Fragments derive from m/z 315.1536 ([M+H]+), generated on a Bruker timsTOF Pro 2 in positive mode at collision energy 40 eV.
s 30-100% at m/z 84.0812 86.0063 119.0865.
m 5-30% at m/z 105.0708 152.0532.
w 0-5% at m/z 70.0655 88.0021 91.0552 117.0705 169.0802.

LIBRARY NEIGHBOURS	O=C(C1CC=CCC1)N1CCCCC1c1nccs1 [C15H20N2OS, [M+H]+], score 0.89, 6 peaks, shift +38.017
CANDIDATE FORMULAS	C23H19F (-2.4 ppm), C18H22N2OS (+3.3 ppm), C17H21F3O2 (-9.7 ppm); 39 CHNOPSFCl formulas within 10 ppm
FORMULA	C18H22N2OS
FRAGMENTS	152.0532 C8H10NS+, 119.0865 C9H11+, 105.0708 C8H9+, 86.0063 C3H4NS+, 84.0812 C5H10N+
DIAGNOSTIC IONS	91.0552 = benzyl/tropylium; 84.0812 = tetrahydropyridinium (piperidine type)
GROUPS	amide, benzene ring, piperidine, thiazole
SMILES	Cc1cccc(CCC(=O)N2CCCCC2c2nccs2)c1
